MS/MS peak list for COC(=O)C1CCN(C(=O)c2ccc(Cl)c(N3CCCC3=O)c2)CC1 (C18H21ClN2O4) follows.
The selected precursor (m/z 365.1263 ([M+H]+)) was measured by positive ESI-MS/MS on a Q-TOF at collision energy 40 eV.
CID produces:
158.061 33
186.056 18
194.001 2
222.032 100
CCS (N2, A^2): 186.1
